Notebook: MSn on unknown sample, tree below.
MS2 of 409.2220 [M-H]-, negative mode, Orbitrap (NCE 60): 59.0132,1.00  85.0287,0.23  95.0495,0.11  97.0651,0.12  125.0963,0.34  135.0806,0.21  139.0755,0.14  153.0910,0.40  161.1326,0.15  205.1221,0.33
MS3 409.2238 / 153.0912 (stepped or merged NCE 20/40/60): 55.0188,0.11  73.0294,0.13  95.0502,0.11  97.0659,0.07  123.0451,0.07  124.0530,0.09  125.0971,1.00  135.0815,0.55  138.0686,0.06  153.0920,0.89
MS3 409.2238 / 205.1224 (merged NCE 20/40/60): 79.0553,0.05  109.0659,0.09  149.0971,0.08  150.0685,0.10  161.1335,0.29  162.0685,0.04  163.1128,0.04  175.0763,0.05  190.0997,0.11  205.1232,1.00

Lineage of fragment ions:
C22H33O7-, minus C13H20O5 gives C9H13O2-
C22H33O7-, minus C9H16O5 gives C13H17O2-
FORMULA: C22H34O7
NP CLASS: Terpenoids > Diterpenoids
SMILES: C=CC1(C)CC(=O)C2(O)C(C)(O1)C(O)C(OC(C)=O)C1C(C)(C)CCC(O)C12C
NAME: Isoforskolin
